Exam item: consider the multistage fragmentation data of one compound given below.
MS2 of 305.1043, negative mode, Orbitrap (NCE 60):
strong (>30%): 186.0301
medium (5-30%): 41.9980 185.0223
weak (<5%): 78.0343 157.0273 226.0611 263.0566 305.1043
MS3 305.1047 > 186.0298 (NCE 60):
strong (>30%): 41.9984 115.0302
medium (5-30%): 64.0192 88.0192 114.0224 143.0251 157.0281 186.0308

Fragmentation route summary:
C17H13N4O2- -(C8H9N)-> C9H4N3O2-
adduct: [M-H]-
formula: C17H14N4O2
smiles: O=C(Nc1ccc2ncn(C3CC3)c(=O)c2c1)c1cccnc1
